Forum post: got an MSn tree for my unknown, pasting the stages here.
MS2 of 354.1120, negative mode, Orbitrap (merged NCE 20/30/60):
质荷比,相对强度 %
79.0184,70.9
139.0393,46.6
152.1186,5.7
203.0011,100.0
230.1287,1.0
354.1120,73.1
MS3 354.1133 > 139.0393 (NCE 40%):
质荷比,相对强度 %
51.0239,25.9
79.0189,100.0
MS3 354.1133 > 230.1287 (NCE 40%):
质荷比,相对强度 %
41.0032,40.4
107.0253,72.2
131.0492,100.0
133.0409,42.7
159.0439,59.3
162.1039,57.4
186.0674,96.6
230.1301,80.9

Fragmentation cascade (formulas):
C15H20N3O5S- -(C8H13N3O2S)-> C7H7O3-
ADDUCT: [M-H]-
FORMULA: C15H21N3O5S
NAME: methyl 5-methyl-4-{[3-(pentan-2-yl)-1H-pyrazol-5-yl]sulfamoyl}furan-2-carboxylate
SMILES: CCCC(C)c1cc(NS(=O)(=O)c2cc(C(=O)OC)oc2C)n[nH]1
